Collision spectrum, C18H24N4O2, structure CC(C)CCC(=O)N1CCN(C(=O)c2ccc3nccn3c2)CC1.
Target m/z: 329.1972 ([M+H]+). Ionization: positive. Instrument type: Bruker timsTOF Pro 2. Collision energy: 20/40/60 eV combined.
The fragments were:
strong (>30%): 329.1980
medium (5-30%): 117.0451 118.0528 119.0606 145.0403 147.0557 163.0508 174.0667 188.0826
weak (<5%): 78.0336 132.0686 133.0757 162.0671 173.0589 231.1244
